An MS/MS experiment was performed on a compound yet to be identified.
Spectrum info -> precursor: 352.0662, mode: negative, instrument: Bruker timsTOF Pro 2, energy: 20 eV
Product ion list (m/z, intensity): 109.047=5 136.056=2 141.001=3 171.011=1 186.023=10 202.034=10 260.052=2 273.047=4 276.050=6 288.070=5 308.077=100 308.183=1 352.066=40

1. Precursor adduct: [M-H]-
2. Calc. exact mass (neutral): 353.0733
3. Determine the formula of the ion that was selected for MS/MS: C16H15FNO5S-
4. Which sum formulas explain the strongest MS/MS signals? 308.077 C15H15FNO3S-; 288.070 C15H14NO3S-; 276.050 C14H11FNO2S-; 273.047 C14H11NO3S-; 202.034 C8H9FNO2S-; 186.023 C7H8NO3S-; 109.047 C7H6F-
5. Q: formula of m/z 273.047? C14H11NO3S-
6. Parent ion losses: CO2 (carbon dioxide) to 308.077
7. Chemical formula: C16H16FNO5S
8. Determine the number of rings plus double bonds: 9
9. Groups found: carboxylic acid, methoxy, sulfonamide, benzene ring, aryl fluoride
10. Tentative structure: COc1ccc(C(=O)O)cc1S(=O)(=O)NCCc1ccc(F)cc1
